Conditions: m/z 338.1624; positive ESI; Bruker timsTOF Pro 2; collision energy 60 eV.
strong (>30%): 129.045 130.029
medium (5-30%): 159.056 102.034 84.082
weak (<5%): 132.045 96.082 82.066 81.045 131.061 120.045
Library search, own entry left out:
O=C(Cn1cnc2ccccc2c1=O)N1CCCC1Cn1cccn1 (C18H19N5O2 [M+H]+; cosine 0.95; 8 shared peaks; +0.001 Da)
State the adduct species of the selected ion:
[M+H]+
Neutral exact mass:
337.1539
Which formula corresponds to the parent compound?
C18H19N5O2
For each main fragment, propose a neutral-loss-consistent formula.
159.056 C9H7N2O+, 130.029 C8H4NO+, 129.045 C8H5N2+, 102.034 C7H4N+, 96.082 C6H10N+, 84.082 C5H10N+
Enter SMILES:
O=C(Cn1cnc2ccccc2c1=O)N1CCCC(n2cccn2)C1
